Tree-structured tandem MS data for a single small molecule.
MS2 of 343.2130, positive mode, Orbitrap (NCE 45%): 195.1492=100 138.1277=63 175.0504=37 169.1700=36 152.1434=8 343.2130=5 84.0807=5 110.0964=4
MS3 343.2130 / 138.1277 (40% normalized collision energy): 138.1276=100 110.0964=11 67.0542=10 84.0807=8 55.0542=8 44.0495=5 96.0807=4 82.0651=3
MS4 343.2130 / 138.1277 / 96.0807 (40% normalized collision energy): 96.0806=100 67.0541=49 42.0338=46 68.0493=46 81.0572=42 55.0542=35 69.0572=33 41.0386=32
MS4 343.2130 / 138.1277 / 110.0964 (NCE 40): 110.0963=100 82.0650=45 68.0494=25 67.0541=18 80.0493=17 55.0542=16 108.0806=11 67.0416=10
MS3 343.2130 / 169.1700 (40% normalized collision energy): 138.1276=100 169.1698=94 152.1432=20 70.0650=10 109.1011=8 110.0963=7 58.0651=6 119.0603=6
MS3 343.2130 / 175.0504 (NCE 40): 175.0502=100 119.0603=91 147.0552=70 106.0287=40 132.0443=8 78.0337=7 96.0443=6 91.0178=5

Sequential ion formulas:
C19H27N4O2+, minus C10H11N3O2 gives C9H16N+, minus C3H6 gives C6H10N+
C19H27N4O2+, minus C10H11N3O2 gives C9H16N+, minus C2H4 gives C7H12N+
C19H27N4O2+, minus C9H6N2O2 gives C10H21N2+
C19H27N4O2+, minus C10H20N2 gives C9H7N2O2+
Determine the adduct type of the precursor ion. [M+H]+. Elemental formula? C19H26N4O2. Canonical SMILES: Cc1nc2c(NC(=O)N3CCCC4(CCN(C)CC4)C3)cccc2o1.
